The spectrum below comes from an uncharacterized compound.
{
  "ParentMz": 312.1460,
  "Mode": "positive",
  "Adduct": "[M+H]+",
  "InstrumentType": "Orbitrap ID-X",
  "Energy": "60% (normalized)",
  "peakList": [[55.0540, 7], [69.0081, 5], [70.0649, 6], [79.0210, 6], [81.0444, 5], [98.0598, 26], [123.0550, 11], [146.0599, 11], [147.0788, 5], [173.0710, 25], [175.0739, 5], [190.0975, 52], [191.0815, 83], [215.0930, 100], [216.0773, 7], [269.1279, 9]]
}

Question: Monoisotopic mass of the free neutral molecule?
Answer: 311.1382
Question: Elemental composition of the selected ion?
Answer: C16H18N5O2+
Question: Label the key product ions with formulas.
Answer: 190.0975 C10H12N3O+; 173.0710 C10H9N2O+; 123.0550 C6H7N2O+
Question: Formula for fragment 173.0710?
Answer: C10H9N2O+
Question: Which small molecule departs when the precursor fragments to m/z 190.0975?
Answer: C6H6N2O
Question: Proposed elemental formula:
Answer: C16H17N5O2
Question: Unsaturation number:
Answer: 11
Question: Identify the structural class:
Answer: Benzodiazines
Question: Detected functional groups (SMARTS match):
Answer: methoxy, aniline nitrogen, benzene ring, pyrimidine
Question: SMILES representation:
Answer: COc1ccc2c(C)nc(Nc3nc(=O)c(C)c(C)[nH]3)nc2c1
